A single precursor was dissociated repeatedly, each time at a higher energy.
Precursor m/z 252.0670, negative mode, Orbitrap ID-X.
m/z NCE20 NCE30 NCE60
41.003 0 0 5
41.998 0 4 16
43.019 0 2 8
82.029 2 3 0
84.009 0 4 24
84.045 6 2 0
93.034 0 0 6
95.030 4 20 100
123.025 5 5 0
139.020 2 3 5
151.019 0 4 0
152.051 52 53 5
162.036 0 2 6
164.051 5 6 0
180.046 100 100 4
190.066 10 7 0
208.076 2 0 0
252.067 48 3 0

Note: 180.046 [C12H6NO-] is the top peak at low CE, replaced by 95.030 [C6H4F-] once the energy is high.
What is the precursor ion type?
[M-H]-
Interpreted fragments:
190.066 C11H9FNO-, 180.046 C12H6NO-, 152.051 C11H6N-, 95.030 C6H4F-, 84.009 C3H2NO2-, 41.998 CNO-
What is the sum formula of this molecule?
C12H12FNO4
Which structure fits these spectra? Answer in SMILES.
O=C(O)C1CC(O)CN1C(=O)c1ccc(F)cc1
